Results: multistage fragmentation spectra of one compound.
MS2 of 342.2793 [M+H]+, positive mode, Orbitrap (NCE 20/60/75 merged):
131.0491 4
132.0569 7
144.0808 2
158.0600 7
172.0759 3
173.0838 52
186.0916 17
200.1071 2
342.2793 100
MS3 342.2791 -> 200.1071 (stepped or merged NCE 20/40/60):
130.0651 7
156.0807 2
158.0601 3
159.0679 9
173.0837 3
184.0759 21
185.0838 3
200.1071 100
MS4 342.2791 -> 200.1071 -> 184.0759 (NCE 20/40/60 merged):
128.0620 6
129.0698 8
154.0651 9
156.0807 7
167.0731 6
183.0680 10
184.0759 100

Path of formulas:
C23H36NO+ -(C10H22)-> C13H14NO+ -(CH4)-> C12H10NO+
Formula: C23H35NO
Smiles: C(CCCCCCCCCCC)Cc1cc(=O)c2ccccc2n1C
Name: Dihydroevocarpine
